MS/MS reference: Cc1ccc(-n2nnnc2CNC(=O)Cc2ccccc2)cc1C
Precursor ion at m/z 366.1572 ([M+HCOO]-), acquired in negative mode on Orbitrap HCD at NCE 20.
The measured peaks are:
strong (>30%): 320.152 44.998
medium (5-30%): 42.009 145.077
weak (<5%): 277.134 202.109
